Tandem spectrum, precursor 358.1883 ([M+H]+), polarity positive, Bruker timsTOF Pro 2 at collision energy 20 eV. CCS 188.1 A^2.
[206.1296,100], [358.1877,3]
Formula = C18H23N5O3
Fragments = 206.1296 C11H16N3O+
Name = N-{2-[(dimethylcarbamoyl)methyl]-4,5,6,7-tetrahydro-2H-indazol-7-yl}-4-methoxypyridine-2-carboxamide
Smiles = COc1ccnc(C(=O)NC2CCCc3cn(CC(=O)N(C)C)nc32)c1
